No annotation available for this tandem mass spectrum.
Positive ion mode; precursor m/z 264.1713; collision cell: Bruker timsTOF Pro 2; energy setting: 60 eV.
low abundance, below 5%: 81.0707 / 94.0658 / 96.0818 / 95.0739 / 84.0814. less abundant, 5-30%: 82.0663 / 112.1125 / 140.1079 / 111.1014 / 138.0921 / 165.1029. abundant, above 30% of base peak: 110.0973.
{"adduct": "[M+H]+", "neutral_mass": "263.1634", "precursor_ion": "C14H22N3O2+", "fragments": "165.1029 C9H13N2O+; 140.1079 C8H14NO+; 138.0921 C8H12NO+; 112.1125 C7H14N+; 110.0973 C7H12N+; 94.0658 C6H8N+; 82.0663 C5H8N+; 81.0707 C6H9+", "diagnostic_ions": "84.0814 = tetrahydropyridinium (piperidine type)", "formula": "C14H21N3O2", "groups": "tertiary amine; piperidine; morpholine", "smiles": "C1CC(c2nc(C3CN4CCCCC4CO3)no2)C1", "name": "5-cyclobutyl-3-[(3R)-octahydropyrido[2,1-c][1,4]oxazin-3-yl]-1,2,4-oxadiazole"}
